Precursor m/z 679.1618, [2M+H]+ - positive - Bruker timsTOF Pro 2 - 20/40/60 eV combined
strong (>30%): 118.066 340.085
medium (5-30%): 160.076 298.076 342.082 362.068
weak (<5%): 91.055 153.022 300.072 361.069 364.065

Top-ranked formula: C18H14ClN3O2
Canonical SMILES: CC(=O)N1c2ccccc2CC1c1nc(-c2cccc(Cl)c2)no1
